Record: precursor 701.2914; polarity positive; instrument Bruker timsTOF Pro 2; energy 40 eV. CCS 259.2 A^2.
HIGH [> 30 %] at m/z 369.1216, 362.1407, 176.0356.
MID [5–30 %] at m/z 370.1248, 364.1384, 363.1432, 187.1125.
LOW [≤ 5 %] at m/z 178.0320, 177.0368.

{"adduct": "[2M+Na]+", "formula": "C17H25NO4S", "fragments": "362.1407 C17H25NNaO4S+, 178.0320 C9H8NOS+, 176.0356 C4H11NNaO3S+", "smiles": "N(C1CC2(CCCC2)Oc2ccccc21)S(=O)(=O)CC(C)OC"}
